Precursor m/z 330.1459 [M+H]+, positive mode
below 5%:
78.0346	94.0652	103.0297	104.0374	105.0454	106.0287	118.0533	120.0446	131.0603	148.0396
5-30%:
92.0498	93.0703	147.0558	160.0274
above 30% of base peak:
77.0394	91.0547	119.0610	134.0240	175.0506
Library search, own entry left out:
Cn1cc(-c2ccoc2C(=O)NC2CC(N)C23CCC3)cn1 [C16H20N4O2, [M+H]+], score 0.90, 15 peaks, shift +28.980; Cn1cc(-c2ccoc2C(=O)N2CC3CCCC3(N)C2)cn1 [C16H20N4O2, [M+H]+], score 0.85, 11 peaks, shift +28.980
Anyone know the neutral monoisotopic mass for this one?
329.1376
Give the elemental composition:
C17H19N3O4
Canonical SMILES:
C1C(C(=O)O)CC2CC(NC(=O)c3occc3-c3cnn(C)c3)C12
Instrument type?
Bruker timsTOF Pro 2
Which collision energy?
60 eV
CCS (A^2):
177.6
